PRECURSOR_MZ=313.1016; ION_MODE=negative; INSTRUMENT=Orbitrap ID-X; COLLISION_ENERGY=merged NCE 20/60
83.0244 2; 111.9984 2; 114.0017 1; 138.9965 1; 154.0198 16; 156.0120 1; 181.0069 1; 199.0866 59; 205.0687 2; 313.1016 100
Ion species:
[M-H]-
Deduce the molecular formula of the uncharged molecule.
C17H18N2O2S
Which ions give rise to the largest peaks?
154.0198 C6H6N2OS-
Functional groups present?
amide, ketone, benzene ring, thiazole
Canonical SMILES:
CC(=O)c1sc(NC(=O)c2ccc3c(c2)CCCC3)nc1C
Title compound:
N-(5-acetyl-4-methyl-1,3-thiazol-2-yl)-5,6,7,8-tetrahydronaphthalene-2-carboxamide
